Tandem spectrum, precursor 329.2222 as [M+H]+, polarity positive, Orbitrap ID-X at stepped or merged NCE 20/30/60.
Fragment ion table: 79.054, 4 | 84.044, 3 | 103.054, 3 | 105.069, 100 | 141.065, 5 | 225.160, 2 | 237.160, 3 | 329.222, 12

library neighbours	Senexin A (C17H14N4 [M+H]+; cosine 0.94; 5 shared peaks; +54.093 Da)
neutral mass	328.2151
formula	C20H28N2O2
groups	amide, lactam, benzene ring
smiles	Cc1ccc(CN2CC(C(=O)NC3CCCCCC3)CC2=O)cc1
